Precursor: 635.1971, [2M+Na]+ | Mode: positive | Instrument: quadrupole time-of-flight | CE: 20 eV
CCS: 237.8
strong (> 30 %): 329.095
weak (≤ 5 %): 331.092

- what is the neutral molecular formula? C15H18N2O3S
- Total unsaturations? 8
